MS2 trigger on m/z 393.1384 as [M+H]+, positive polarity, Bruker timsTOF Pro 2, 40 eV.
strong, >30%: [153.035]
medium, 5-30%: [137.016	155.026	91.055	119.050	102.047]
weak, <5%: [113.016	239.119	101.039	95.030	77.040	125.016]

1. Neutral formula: C20H22ClFN2O3
2. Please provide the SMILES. c1(C(CO)N2CCN(C(=O)c3cc(F)ccc3OC)CC2)ccc(Cl)cc1
